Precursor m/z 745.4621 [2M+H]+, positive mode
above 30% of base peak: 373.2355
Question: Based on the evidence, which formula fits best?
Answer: C19H28N6O2
Question: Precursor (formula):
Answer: C38H57N12O4+
Question: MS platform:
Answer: Bruker timsTOF Pro 2
Question: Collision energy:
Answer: 20 eV
Question: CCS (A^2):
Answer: 264.8
